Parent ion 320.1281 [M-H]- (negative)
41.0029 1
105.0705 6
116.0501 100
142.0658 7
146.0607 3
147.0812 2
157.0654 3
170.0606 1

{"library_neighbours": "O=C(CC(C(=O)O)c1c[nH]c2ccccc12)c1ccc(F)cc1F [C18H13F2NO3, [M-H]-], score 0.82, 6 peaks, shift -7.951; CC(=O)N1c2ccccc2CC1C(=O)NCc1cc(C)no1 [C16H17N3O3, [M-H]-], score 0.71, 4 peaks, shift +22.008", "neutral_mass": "321.1365", "candidate_formulas": "C14H20N5O2P (-0.3 ppm), C15H19F4NO2 (+0.6 ppm), C9H21F2N3O7 (+1.9 ppm), C20H19NO3 (-3.5 ppm), C12H21ClFN5O2 (-4.4 ppm); 21 CHNOPSFCl formulas within 5 ppm", "formula": "C20H19NO3", "rdbe": "12", "groups": "carboxylic acid; ketone; benzene ring; indole", "smiles": "Cc1ccc(C(=O)CC(C(=O)O)c2c[nH]c3ccccc23)c(C)c1", "name": "Auxinole", "instrument": "Orbitrap ID-X", "collision_energy": "60% (normalized)"}
